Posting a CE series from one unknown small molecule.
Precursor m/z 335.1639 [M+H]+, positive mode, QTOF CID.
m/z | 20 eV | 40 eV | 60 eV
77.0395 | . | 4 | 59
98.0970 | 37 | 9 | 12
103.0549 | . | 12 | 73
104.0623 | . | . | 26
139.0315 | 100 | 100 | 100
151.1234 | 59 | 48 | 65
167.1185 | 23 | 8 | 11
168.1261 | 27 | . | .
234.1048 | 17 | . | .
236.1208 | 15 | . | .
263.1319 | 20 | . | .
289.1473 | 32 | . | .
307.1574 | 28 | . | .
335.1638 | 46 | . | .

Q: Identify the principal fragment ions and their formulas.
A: 236.1208 C14H19ClN+, 234.1048 C14H17ClN+, 139.0315 C8H8Cl+, 104.0623 C8H8+, 103.0549 C8H7+, 98.0970 C6H12N+, 77.0395 C6H5+
Q: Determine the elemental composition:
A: C17H23ClN4O
Q: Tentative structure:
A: Cc1ccc(CNC2CCCCC2n2cc(CO)nn2)cc1Cl
